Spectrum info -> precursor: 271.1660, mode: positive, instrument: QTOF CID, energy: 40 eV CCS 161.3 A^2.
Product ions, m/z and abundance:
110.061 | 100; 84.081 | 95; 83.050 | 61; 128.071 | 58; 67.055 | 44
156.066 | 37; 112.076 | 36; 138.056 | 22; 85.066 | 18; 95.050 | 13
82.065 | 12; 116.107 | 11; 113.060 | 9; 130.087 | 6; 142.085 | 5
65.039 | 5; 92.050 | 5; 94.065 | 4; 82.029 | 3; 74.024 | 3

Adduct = [M+H]+
Formula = C13H22N2O4
Smiles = CN(C(=O)N1CCC(C(=O)O)CC1)C1CCOCC1
